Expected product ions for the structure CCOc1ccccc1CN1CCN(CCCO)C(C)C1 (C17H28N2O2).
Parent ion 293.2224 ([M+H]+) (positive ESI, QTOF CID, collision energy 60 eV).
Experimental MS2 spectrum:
**INTENSE, >30%** 91.055 [C7H7+]
**MODERATE, 5-30%** 77.039 [C6H5+], 79.055 [C6H7+], 107.050 [C7H7O+], 115.055 [C9H7+]
**FAINT, <5%** 105.070 [C8H9+], 107.086 [C8H11+], 135.081 [C9H11O+]
CCS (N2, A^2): 172.1
